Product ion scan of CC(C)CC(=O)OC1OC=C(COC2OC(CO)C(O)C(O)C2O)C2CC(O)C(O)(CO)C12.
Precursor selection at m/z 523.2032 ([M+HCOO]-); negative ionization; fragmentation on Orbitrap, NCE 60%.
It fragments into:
44.9979 : 175 "CHO2-"
59.0135 : 999 "C2H3O2-"
71.0135 : 435 "C3H3O2-"
85.0292 : 69 "C4H5O2-"
89.0241 : 239 "C3H5O3-"
95.0135 : 42 "C5H3O2-"
101.0242 : 135 "C4H5O3-"
101.0606 : 331 "C5H9O2-"
113.0242 : 95 "C5H5O3-"
119.0348 : 66 "C4H7O4-"
